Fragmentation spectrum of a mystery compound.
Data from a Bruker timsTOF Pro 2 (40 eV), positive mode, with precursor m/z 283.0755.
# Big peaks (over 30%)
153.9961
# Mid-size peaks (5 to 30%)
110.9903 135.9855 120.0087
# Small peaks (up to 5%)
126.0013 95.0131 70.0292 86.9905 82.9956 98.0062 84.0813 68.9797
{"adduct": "[M+H]+", "formula": "C12H14N2O4S", "smiles": "NC(=O)c1csc(C(=O)N2CCCC(C(=O)O)C2)c1", "name": "1-(4-carbamoylthiophene-2-carbonyl)piperidine-3-carboxylic acid"}
